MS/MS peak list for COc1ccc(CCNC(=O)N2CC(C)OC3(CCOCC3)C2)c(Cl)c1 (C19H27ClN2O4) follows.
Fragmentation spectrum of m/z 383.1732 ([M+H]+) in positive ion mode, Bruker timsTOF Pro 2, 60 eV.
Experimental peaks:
67.0554 36 C5H7+
77.0398 41 C6H5+
79.0554 63 C6H7+
82.0664 38 C5H8N+
97.0656 100 C6H9O+
103.0554 51 C8H7+
108.0816 36 C7H10N+
111.0685 60 C6H9NO+
124.1130 51 C8H14N+
133.0655 43 C9H9O+
134.0735 76
169.0421 88 C9H10ClO+
